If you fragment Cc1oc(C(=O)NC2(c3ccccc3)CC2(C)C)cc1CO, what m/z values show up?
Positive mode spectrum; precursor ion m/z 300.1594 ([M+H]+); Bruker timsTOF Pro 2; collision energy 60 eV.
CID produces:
{"mzs": [77.038, 79.057, 91.055, 93.035, 103.055, 105.071, 109.029, 115.055, 116.062, 117.070, 121.030, 127.054, 128.062, 129.069, 139.040],
 "intensities": [2, 3, 13, 17, 6, 6, 2, 17, 2, 3, 100, 2, 2, 3, 60]}
Collision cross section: 253.2
